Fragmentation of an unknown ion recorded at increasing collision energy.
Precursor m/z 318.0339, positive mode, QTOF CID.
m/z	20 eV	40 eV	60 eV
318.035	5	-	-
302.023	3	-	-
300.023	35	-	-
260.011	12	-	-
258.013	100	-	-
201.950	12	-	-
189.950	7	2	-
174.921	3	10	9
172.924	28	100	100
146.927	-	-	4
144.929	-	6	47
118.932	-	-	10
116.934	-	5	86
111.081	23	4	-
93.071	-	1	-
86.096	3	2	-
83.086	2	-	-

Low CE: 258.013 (C10H13BrNO2+) most intense. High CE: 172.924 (C5H2BrO2+) most intense.
Q: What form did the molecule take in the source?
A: [M+H]+
Q: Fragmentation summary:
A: 300.023 C12H15BrNO3+, 258.013 C10H13BrNO2+, 201.950 C6H5BrNO2+, 172.924 C5H2BrO2+, 144.929 C4H2BrO+, 116.934 C3H2Br+, 111.081 C7H11O+
Q: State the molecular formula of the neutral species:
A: C12H16BrNO4
Q: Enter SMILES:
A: CC(C)CC(CC(=O)O)NC(=O)c1coc(Br)c1
